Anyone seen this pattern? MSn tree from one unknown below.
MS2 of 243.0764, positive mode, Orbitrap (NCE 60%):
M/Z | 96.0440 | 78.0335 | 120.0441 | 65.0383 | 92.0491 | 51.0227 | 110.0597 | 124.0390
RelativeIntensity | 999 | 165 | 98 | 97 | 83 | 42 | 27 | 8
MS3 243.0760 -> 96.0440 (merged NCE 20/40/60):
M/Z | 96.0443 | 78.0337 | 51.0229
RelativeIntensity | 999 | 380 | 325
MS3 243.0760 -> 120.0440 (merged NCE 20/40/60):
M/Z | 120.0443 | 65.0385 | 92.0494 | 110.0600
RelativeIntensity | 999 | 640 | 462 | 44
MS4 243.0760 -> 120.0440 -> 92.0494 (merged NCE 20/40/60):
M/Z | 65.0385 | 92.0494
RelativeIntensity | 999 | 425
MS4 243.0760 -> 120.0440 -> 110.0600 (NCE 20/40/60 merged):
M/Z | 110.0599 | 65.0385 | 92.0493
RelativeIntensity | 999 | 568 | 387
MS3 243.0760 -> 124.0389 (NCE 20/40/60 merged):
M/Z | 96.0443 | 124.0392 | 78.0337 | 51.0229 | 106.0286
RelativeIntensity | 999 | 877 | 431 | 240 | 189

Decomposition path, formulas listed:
C13H11N2O3+ -(C6H5NO2)-> C7H6NO+ -(CO)-> C6H6N+
ADDUCT	[M+H]+
FORMULA	C13H10N2O3
NAME	4-(pyridine-2-amido)benzoic acid
SMILES	O=C(O)c1ccc(NC(=O)c2ccccn2)cc1
